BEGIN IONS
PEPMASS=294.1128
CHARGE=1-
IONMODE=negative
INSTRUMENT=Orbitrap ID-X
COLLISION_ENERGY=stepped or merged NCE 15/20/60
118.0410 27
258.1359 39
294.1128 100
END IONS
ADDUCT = [M+Cl]-
FORMULA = C13H17N5O
FRAGMENTS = 258.1359 C13H16N5O-; 118.0410 C6H4N3-
SMILES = CC1NCCCC1NC(=O)c1cnc2nccn2c1
